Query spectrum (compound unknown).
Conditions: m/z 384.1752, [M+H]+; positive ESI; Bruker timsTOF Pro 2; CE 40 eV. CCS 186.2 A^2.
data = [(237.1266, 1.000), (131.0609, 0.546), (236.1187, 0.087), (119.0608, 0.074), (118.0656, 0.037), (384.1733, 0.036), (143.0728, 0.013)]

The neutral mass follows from [M+H]+ as 384.1752 - 1.0073 = 383.1679 Da.
Against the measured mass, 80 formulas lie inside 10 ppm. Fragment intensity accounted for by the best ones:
C14H25N9S2 +1.3 ppm, 95%
C19H19F2N7 +2.4 ppm, 100%
C21H25N3O2S +3.1 ppm, 100%
C13H21N9O5 +3.5 ppm, 100%
C21H25N3O2S and C19H19F2N7 tie on the fragments. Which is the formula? C21H25N3O2S (+3.1 ppm, RDBE 11).
Annotated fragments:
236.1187 C15H14N3+, loss of C6H12O2S
131.0609 C8H7N2+, loss of C13H19NO2S
119.0608 C7H7N2+, loss of C14H19NO2S
118.0656 C8H8N+, loss of C13H18N2O2S
Which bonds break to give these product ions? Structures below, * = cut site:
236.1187 *Cc1cccc(NCc2cnc3ccccn23)c1
131.0609 *Cc1cnc2ccccn12
119.0608 *c1cnc2ccccn12
118.0656 *CNc1cccc(C*)c1
Our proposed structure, O=S(=O)(Cc1cccc(NCc2cnc3ccccn23)c1)C1CCCCC1, matches the formula C21H25N3O2S.
